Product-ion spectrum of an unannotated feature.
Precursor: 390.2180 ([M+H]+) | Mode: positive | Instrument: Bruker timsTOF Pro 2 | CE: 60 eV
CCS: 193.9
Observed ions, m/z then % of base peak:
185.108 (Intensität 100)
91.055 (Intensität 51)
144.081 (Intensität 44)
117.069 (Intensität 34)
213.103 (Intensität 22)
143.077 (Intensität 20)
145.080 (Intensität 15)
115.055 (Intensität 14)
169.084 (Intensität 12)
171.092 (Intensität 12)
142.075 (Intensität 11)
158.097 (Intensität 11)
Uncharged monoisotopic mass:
389.2103
Assign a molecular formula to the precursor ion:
C24H28N3O2+
Peak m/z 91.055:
C7H7+
Loss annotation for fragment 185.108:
C12H15NO2
Telltale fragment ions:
91.055 = benzyl/tropylium
What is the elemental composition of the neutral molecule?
C24H27N3O2
Double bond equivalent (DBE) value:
13
Can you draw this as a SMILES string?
Cc1cc(C)n(-c2ccc(CC(=O)N3CCC(CO)(c4ccccc4)C3)cc2)n1
